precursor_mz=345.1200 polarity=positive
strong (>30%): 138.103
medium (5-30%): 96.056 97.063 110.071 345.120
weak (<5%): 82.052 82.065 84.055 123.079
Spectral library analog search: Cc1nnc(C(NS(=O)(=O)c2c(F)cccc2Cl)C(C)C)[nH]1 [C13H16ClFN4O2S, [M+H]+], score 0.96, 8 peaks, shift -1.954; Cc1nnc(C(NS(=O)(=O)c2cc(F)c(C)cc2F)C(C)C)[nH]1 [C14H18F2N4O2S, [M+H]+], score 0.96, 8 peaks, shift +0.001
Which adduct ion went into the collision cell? [M+H]+
From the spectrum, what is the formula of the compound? C14H18F2N4O2S
Major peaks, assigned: 138.103 C7H12N3+; 96.056 C4H6N3+
Chemical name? 2,4-difluoro-5-methyl-N-[2-methyl-1-(5-methyl-4H-1,2,4-triazol-3-yl)propyl]benzene-1-sulfonamide
Predicted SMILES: Cc1nnc(C(NS(=O)(=O)c2cc(C)c(F)cc2F)C(C)C)[nH]1
Which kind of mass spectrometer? Bruker timsTOF Pro 2
Collision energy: 20/40/60 eV combined
Collision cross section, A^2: 177.9
